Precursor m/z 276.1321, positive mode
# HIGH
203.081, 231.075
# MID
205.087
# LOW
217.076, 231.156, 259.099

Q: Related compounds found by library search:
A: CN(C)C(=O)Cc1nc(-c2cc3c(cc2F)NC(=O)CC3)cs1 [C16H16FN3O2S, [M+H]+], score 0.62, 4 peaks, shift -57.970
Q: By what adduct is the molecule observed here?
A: [M+H]+
Q: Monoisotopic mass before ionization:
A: 275.1245
Q: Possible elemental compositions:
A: C12H16F3N3O (+1.0 ppm), C9H17F4N3O2 (-3.1 ppm), C12H19F2N3S (-7.1 ppm); 16 CHNOPSFCl formulas within 10 ppm
Q: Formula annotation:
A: C12H16F3N3O
Q: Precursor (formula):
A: C12H17F3N3O+
Q: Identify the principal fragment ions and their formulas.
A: 231.075 C10H10F3N2O+, 203.081 C9H10F3N2+
Q: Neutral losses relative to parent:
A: C2H7N (dimethylamine or ethylamine) to 231.075
Q: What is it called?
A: N-ethyl-2-{ethyl[4-(trifluoromethyl)pyridin-2-yl]amino}acetamide
Q: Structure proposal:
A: CCNC(=O)CN(CC)c1cc(C(F)(F)F)ccn1
Q: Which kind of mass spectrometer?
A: Bruker timsTOF Pro 2
Q: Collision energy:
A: 20 eV
Q: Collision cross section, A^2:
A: 157.0
